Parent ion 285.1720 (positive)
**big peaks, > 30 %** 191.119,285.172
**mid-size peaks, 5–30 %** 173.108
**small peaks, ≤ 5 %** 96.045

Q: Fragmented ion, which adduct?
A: [M+H]+
Q: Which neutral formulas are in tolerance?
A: C8H22ClFN8 (+2.6 ppm), C16H20N4O (+3.6 ppm), C16H28S2 (+5.2 ppm); 16 CHNOPSFCl formulas within 10 ppm
Q: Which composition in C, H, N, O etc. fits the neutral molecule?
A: C16H20N4O
Q: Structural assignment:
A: Cn1cc(C(=O)Nc2ccncc2)c(C2CCCCC2)n1
Q: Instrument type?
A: Bruker timsTOF Pro 2
Q: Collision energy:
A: 20 eV
